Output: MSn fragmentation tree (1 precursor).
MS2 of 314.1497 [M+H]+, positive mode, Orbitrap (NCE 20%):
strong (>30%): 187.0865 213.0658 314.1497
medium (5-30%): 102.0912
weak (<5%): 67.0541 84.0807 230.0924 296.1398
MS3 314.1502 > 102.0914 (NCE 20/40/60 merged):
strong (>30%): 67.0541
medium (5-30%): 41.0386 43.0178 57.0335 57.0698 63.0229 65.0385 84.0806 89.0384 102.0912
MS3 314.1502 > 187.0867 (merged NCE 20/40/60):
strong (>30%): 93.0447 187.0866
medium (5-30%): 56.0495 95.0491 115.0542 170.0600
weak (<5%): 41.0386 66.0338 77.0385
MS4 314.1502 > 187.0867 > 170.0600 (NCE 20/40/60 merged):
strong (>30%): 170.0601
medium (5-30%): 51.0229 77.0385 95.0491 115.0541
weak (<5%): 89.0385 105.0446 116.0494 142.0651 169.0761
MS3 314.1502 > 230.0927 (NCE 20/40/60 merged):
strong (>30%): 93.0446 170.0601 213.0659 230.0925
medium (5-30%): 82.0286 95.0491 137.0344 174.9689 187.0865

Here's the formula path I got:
C17H20N3O3+ -(C12H8N2O2)-> C5H12NO+
C17H20N3O3+ -(C6H9NO2)-> C11H11N2O+ -(H3N)-> C11H8NO+
C17H20N3O3+ -(C5H8O)-> C12H12N3O2+
Top-ranked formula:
C17H19N3O3
Proposed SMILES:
O=C(NCC1CC(O)C1)Nc1cccc(Oc2ccccc2)n1
